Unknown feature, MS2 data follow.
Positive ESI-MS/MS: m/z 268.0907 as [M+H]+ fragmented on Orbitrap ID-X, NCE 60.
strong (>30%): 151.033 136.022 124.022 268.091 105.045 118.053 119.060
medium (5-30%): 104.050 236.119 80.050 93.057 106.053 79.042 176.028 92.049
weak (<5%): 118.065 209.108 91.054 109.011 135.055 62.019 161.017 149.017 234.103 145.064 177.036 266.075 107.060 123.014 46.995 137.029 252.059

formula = C15H13N3S
smiles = Cc1cccc(Nc2nc(-c3ccncc3)cs2)c1
